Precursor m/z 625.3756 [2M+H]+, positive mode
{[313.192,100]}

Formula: C19H24N2O2
Fragments: 313.192 C19H25N2O2+
Instrument: Bruker timsTOF Pro 2
Collision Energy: 20 eV
Ccs: 270.5
